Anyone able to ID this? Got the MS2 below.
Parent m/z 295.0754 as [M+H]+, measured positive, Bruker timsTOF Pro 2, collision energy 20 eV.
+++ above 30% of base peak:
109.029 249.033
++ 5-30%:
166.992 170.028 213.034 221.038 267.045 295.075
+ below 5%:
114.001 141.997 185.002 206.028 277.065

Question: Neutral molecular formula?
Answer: C13H14N2O4S
Question: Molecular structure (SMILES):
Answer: CCOC(=O)c1csc(CNC(=O)c2ccc(C)o2)n1
